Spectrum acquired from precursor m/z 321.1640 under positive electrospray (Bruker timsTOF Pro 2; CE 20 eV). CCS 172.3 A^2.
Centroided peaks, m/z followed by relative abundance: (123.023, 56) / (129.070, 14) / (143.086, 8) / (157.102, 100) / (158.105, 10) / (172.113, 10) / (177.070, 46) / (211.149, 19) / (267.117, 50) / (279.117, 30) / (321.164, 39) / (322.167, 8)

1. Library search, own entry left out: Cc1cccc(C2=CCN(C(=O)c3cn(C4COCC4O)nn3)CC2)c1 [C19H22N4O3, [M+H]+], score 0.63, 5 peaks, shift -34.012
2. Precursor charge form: [M+H]+
3. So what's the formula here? C17H24N2O2S
4. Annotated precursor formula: C17H25N2O2S+
5. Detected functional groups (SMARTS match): sulfonamide, benzene ring, pyrrolidine
6. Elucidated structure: CN(C1CCC1)S(=O)(=O)N1CCC2(CCc3ccccc32)C1
